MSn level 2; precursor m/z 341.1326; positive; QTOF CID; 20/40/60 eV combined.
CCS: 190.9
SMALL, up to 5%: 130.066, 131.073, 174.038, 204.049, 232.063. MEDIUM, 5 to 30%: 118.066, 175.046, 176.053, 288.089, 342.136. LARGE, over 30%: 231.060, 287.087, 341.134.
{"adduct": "[M+H]+", "formula": "C19H20N2O2S", "smiles": "O1CC=CCC12CCN(C(=O)c1ccc(-c3ccncc3C)s1)C2"}
